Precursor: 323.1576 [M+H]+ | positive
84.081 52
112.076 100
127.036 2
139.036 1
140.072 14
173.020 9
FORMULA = C17H20F2N2O2
FRAGMENTS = 140.072 C7H10NO2+, 112.076 C6H10NO+, 84.081 C5H10N+
SMILES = O=C(CN1CCCCC1=O)NCC1(c2ccc(F)cc2F)CC1
INSTRUMENT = Bruker timsTOF Pro 2
COLLISION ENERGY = 40 eV
CCS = 171.8
